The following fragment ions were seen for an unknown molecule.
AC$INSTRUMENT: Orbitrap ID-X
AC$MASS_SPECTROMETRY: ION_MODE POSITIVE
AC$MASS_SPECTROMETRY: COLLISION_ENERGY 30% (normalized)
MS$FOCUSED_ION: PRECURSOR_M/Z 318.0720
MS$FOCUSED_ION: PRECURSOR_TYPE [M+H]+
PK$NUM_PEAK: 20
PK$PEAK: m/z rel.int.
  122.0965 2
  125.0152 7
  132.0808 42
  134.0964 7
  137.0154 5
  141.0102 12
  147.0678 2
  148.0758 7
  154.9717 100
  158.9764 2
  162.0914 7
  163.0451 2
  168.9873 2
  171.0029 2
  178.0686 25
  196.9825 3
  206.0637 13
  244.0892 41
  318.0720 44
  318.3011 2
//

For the [M+H]+ case the neutral comes to 318.0720 - 1.0073 = 317.0647 Da.
Mass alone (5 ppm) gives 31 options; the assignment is C17H16ClNOS, error +1.9 ppm, RDBE 10.
Which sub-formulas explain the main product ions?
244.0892 C15H15ClN+, loss of C2H2OS
206.0637 C11H12NOS+, loss of C6H5Cl
178.0686 C10H12NS+, loss of C7H5ClO
154.9717 C7H4ClS+, loss of C10H13NO
132.0808 C9H10N+, loss of C8H7ClOS
For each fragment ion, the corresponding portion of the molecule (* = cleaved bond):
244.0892 *C(c1ccccc1Cl)N(*)c1cc(C)cc(C)c1
206.0637 *C1SCC(=O)N1c1cc(C)cc(C)c1
154.9717 *SC(*)c1ccccc1Cl
Identified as C1SC(c2ccccc2Cl)N(c2cc(C)cc(C)c2)C1=O (molecular formula C17H16ClNOS).
